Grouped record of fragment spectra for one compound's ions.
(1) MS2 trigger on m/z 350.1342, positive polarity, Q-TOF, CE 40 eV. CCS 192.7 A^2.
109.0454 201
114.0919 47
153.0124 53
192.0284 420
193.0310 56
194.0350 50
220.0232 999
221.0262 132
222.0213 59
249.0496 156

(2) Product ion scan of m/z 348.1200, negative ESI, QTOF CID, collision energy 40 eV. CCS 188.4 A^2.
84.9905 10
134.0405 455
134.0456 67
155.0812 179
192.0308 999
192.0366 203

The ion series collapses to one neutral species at 349.1269 from 350.1342 as [M+H]+; 349.1273 from 348.1200 as [M-H]-.
Formula: C17H20FN3O2S
Fragments: from the [M-H]- precursor, 192.0308 C10H7FNS-, 155.0812 C7H11N2O2-
Smiles: CC(C)NC(=O)CCNC(=O)c1cnc(Cc2ccc(F)cc2)s1
